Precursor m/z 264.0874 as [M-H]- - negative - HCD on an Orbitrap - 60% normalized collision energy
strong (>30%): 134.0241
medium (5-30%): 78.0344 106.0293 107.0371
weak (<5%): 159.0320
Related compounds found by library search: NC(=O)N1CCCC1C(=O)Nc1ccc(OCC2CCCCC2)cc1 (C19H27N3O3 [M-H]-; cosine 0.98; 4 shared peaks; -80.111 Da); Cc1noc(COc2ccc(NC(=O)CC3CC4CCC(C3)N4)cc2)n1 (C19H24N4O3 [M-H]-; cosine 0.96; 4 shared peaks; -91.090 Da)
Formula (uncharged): C13H15NO5
What's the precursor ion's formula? C13H14NO5-
Proposed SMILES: COc1ccc(NC(=O)C2CCCO2)c(C(=O)O)c1
Identify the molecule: 5-methoxy-2-[(2S)-oxolane-2-amido]benzoic acid
